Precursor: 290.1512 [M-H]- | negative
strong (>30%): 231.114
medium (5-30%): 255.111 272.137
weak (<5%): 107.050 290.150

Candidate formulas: C15H21N3O3 (+0.6 ppm), C9H22N7O2P (+4.2 ppm), C10H21F4N3O2 (+5.1 ppm); 15 CHNOPSFCl formulas within 10 ppm. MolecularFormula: C15H21N3O3. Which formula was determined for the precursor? C15H20N3O3-. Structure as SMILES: NC(=O)CC1(O)CCCN(C(=O)c2[nH]ccc2C2CC2)C1. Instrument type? Bruker timsTOF Pro 2. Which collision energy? 20/40/60 eV combined. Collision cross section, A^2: 178.4.
